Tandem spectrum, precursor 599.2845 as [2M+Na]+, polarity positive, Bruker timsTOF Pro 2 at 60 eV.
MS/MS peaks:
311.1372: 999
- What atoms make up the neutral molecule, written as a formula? C16H20N2O3
